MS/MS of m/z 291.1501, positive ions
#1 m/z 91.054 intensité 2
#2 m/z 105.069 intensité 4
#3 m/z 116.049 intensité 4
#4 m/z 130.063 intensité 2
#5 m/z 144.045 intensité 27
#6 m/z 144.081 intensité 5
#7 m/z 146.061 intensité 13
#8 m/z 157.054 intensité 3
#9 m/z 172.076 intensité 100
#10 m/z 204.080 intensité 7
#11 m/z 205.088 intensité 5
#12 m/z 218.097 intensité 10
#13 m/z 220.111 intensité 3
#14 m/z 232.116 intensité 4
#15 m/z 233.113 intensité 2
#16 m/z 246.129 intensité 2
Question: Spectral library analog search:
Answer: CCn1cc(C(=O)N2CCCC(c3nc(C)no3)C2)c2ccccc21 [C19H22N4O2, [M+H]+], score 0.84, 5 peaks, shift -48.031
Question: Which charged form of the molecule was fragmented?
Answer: [M+H-H2O]+
Question: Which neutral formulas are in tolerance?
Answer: C19H20N2O2 (+3.0 ppm), C14H18F2N6 (-8.8 ppm), C16H21F5 (-9.6 ppm); 25 CHNOPSFCl formulas within 10 ppm
Question: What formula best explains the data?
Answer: C19H20N2O2
Question: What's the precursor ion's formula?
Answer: C19H19N2O+
Question: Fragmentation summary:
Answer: 172.076 C11H10NO+, 146.061 C9H8NO+, 144.081 C10H10N+, 144.045 C9H6NO+, 116.049 C8H6N+
Question: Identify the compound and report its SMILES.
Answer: CCn1cc(C(=O)NCc2cccc(CO)c2)c2ccccc21
Question: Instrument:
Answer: Bruker timsTOF Pro 2
Question: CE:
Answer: 40 eV
Question: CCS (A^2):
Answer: 169.9
